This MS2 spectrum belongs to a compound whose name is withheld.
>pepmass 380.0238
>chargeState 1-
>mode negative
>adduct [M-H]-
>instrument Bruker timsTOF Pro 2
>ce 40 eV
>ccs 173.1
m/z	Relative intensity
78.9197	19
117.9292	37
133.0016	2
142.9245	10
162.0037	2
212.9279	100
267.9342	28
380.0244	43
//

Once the [M-H]- adduct is accounted for, M = 380.0238 + 1.0073 = 381.0311 Da.
The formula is C13H15BrF3N3O2 (+2.9 ppm, RDBE 6).
How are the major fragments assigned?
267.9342 C6H2BrF3N3O-, loss of C7H12O
212.9279 C4HBrF3N2-, loss of C9H13NO2
142.9245 C3BrN2-, loss of C10H14F3NO2
78.9197 Br-, loss of C13H14F3N3O2; bromide
These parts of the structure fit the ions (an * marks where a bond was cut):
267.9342 *CN(*)C(=O)c1n[nH]c(C(F)(F)F)c1Br
212.9279 *c1n[nH]c(C(F)(F)F)c1Br
142.9245 *c1n[nH]c(*)c1Br
Best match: O=C(c1n[nH]c(C(F)(F)F)c1Br)N1CCC1C1CCOCC1 [C13H15BrF3N3O2]
